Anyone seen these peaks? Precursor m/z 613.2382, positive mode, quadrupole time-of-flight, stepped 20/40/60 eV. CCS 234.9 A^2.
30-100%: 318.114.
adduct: [2M+Na]+
formula: C15H21NO3S
fragments: 318.114 C15H21NNaO3S+
smiles: N1(C(=O)Cc2ccc(C)s2)CCCCC1CCC(=O)O
